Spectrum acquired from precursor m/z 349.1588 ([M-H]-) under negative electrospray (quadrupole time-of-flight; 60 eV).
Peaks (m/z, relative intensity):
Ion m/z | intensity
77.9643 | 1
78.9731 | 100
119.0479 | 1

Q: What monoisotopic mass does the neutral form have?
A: 350.1664
Q: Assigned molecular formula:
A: C18H26N2O3S
Q: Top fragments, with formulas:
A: 78.9731 HNO2S-
Q: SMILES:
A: NS(=O)(=O)Cc1cccc(C(=O)N2CCCC2C2CCCCC2)c1
